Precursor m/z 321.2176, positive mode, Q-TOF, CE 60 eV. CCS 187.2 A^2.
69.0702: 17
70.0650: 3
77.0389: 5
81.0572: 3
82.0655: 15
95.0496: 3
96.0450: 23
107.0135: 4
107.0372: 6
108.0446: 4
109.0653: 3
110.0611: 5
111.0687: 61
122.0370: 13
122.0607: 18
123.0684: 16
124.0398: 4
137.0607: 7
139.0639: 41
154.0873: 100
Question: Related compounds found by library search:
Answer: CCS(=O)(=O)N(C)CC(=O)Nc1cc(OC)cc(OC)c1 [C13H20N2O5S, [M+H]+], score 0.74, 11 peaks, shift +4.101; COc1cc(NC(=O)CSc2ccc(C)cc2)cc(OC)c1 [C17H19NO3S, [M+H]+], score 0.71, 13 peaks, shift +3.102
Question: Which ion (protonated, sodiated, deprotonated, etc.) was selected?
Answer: [M+H]+
Question: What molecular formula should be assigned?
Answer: C18H28N2O3
Question: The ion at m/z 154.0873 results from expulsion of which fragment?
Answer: C10H17NO
Question: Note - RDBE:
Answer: 6
Question: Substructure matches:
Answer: amide; methoxy; secondary amine; benzene ring
Question: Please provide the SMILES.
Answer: COc1cc(NC(=O)CNC2CCC(C)C(C)C2)cc(OC)c1
